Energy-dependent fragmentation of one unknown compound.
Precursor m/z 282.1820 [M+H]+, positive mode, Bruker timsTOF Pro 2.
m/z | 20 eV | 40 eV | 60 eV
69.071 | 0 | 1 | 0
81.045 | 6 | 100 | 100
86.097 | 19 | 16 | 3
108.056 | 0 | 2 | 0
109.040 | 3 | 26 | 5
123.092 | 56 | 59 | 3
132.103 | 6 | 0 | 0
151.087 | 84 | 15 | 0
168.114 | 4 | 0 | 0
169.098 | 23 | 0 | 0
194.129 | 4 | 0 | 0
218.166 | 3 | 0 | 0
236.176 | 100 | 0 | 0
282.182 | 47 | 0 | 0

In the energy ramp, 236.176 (C13H22N3O+) starts as the base peak and 81.045 (C4H5N2+) ends as it.
Propose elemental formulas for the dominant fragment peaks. 236.176 C13H22N3O+; 151.087 C8H11N2O+; 123.092 C7H11N2+; 109.040 C5H5N2O+; 86.097 C5H12N+; 81.045 C4H5N2+. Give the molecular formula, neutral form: C14H23N3O3. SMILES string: CCC(C)C(NC(=O)Cc1ccn(C(C)C)n1)C(=O)O.
